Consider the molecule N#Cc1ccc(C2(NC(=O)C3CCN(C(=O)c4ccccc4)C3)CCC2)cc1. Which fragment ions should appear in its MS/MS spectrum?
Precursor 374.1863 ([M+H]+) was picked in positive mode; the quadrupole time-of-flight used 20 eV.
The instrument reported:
97.076 (5.7)
105.034 (25.2)
156.082 (19.7)
202.087 (12.6)
219.114 (100.0)
374.187 (48.0)
